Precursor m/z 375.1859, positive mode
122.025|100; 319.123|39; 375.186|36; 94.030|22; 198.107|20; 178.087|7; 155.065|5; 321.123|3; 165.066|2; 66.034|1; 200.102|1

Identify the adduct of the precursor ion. [M+H]+
What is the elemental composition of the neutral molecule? C19H26N4O2S
What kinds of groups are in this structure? amide, pyridine, piperazine, thiazole
Structure, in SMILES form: c1(C(=O)N2CCN(c3nc(C)c(C)s3)CC2)cccnc1OCC(C)C
So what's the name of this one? 1-(4,5-dimethyl-1,3-thiazol-2-yl)-4-[2-(2-methylpropoxy)pyridine-3-carbonyl]piperazine
MS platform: Bruker timsTOF Pro 2
Collision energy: stepped 20/40/60 eV
CCS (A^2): 194.2
